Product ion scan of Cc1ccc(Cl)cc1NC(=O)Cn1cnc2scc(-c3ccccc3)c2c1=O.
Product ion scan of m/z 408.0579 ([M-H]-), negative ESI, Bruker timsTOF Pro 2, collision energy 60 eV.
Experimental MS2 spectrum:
227.0288 100
159.0277 43
133.0121 39
184.0224 6
200.0167 3
